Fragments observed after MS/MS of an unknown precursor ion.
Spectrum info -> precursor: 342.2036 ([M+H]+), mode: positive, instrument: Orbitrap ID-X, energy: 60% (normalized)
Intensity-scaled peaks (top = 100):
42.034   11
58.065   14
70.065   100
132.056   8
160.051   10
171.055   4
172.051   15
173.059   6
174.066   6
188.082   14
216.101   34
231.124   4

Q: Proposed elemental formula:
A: C17H23N7O
Q: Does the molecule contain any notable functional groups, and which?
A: tertiary amine; aniline nitrogen; benzene ring; piperazine; imidazole
Q: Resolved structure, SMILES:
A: CC(C)c1n[nH]c(CN2CCN(c3cccc4[nH]c(=O)[nH]c34)CC2)n1
